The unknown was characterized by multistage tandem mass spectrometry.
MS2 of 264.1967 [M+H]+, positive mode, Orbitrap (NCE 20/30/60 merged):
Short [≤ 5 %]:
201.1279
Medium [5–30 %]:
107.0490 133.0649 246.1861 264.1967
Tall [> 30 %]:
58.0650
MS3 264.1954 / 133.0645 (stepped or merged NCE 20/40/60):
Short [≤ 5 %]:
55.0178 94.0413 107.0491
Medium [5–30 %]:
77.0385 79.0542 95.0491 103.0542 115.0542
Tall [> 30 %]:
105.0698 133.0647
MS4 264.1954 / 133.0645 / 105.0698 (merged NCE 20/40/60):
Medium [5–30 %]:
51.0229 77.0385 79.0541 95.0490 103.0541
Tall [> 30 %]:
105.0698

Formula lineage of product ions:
C16H26NO2+, minus C7H17NO gives C9H9O+, minus CO gives C8H9+
{"formula": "C16H25NO2", "class": "Alcohols and polyols", "name": "Desvenlafaxine", "smiles": "CN(C)CC(c1ccc(O)cc1)C1(O)CCCCC1"}
